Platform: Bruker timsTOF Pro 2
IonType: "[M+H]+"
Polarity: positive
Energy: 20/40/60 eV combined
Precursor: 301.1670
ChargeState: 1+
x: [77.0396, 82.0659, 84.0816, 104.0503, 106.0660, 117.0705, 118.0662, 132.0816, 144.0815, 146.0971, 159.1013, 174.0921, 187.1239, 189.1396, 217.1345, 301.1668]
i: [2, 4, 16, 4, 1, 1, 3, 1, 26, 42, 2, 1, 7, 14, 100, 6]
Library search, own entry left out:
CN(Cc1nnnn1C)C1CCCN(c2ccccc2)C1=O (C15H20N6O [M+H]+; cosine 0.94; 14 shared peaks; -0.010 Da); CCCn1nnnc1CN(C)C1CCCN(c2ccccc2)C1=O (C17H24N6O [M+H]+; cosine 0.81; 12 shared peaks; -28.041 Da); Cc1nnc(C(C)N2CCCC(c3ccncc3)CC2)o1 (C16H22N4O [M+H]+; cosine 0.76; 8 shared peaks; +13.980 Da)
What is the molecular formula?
C16H20N4O2
RDBE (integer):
9
Structure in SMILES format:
Cc1nnc(CN(C)C2CCCN(c3ccccc3)C2=O)o1
